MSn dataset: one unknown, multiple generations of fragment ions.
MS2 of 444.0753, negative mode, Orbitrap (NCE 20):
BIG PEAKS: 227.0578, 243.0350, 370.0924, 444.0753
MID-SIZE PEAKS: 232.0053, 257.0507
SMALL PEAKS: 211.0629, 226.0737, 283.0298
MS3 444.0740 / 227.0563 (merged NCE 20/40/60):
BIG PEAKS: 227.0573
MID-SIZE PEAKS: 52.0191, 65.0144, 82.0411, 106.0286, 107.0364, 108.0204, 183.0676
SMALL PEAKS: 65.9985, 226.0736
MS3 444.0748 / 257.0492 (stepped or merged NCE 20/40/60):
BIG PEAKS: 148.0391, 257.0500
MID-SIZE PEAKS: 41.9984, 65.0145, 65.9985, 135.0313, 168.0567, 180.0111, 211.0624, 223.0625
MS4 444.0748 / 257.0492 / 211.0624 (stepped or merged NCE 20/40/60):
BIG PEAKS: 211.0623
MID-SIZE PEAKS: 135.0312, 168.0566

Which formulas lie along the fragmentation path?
C20H13F3N5O2S-, minus C8H4F3NO gives C12H9N4OS-, minus CH2S gives C11H7N4O-
1. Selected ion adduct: [M-H]-
2. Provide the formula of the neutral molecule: C20H14F3N5O2S
3. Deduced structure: c1c(NC(=O)CSc2nc3[nH]ncc3c(=O)n2-c2ccccc2)cccc1C(F)(F)F
